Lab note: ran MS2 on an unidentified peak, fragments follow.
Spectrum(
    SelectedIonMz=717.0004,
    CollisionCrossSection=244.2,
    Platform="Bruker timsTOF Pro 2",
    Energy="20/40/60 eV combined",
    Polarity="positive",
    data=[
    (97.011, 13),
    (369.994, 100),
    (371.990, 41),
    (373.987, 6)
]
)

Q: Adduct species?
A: [2M+Na]+
Q: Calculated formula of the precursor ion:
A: C26H28Cl2N2NaO8S4+
Q: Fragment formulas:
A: 97.011 C5H5S+
Q: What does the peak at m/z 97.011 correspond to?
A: C5H5S+
Q: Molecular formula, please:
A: C13H14ClNO4S2
Q: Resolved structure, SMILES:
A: COc1cc(S(=O)(=O)NCc2cccs2)c(OC)cc1Cl
